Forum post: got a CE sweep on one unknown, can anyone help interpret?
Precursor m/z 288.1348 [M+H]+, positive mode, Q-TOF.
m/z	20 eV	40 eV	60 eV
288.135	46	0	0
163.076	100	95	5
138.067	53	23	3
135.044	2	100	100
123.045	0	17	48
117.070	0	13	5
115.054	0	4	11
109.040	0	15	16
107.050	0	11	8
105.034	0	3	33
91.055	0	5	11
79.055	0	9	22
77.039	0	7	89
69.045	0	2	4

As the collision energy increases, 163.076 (C10H11O2+) gives way to 135.044 (C8H7O2+) as the dominant ion.
Assigned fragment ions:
163.076 C10H11O2+; 138.067 C6H8N3O+; 135.044 C8H7O2+; 123.045 C7H7O2+; 117.070 C9H9+; 115.054 C9H7+; 109.040 C5H5N2O+; 107.050 C7H7O+
Empirical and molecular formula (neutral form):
C15H17N3O3
Structure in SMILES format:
COc1ccnc(NCc2ccc3c(c2)OCCCO3)n1
